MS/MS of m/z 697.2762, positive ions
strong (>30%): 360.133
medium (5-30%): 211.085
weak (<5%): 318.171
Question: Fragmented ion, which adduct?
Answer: [2M+Na]+
Question: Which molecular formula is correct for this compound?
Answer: C19H19N3O3
Question: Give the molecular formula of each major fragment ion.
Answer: 360.133 C19H19N3NaO3+, 211.085 C11H12N2NaO+
Question: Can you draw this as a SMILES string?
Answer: COc1ccc(NC(=O)NCCc2coc(-c3ccccc3)n2)cc1
Question: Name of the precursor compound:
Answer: 1-(4-methoxyphenyl)-3-[2-(2-phenyl-1,3-oxazol-4-yl)ethyl]urea
Question: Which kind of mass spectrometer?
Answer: Bruker timsTOF Pro 2
Question: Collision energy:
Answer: stepped 20/40/60 eV
Question: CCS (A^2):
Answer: 265.5
